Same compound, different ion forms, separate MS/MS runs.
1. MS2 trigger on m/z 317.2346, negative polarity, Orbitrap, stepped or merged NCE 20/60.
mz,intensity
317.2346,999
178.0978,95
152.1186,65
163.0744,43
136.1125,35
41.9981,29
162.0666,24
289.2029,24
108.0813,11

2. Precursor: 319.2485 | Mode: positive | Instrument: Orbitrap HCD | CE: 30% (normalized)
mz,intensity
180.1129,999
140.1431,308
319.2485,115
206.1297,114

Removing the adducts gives 318.2419 from 317.2346 as [M-H]-; 318.2412 from 319.2485 as [M+H]+.
FORMULA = C18H30N4O
FRAGMENTS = from the [M-H]- precursor, 178.0978 C9H12N3O-, 163.0744 C8H9N3O-, 152.1186 C8H14N3-, 136.1125 C9H14N-
SMILES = CC1CCN(C(=O)Nc2cc(C(C)(C)C)nn2C)CC12CCC2
